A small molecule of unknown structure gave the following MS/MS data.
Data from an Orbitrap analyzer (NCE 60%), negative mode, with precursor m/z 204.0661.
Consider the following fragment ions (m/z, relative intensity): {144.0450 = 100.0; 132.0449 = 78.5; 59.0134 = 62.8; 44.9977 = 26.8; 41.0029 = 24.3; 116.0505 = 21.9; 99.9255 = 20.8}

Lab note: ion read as [M-H]-, so M = 204.0661 + 1.0073 = 205.0734 Da.
Filtering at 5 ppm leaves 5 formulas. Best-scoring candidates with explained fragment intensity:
C6H12ClN5O +1.7 ppm, 61%
C5H12N5O2P +2.5 ppm, 94%
C11H11NO3 -2.5 ppm, 94%
C6H11F4NO2 +3.8 ppm, 27%
Result: C11H11NO3 (-2.5 ppm, RDBE 7). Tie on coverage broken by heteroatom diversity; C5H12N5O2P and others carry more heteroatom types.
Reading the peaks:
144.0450 C9H6NO-, loss of acetic acid (C2H4O2)
132.0449 C8H6NO-, loss of C3H4O2
116.0505 C8H6N-, loss of C3H4O3
59.0134 C2H3O2-, loss of C9H7NO; acetate or sugar cross-ring ion
44.9977 CHO2-, loss of C10H9NO
41.0029 C2HO-, loss of C9H9NO2
Which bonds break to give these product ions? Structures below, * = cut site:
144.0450 *CC1C(=O)Nc2ccccc21
132.0449 *C1C(=O)Nc2ccccc21
59.0134 *CC(=O)O
The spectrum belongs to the C11H11NO3 compound O=C(O)CCC1C(=O)Nc2ccccc21.
